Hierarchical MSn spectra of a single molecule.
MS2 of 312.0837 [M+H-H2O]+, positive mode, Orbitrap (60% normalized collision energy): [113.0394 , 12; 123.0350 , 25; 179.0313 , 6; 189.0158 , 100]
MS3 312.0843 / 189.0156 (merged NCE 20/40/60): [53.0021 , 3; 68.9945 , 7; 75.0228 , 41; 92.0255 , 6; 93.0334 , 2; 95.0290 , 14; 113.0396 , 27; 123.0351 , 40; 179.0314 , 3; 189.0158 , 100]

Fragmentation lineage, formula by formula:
C15H13F3NO3+, minus C7H9NO gives C8H4F3O2+
Based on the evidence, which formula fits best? C15H14F3NO4
Structure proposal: CC(O)(CNC(=O)c1ccc(OC(F)(F)F)cc1)c1ccco1
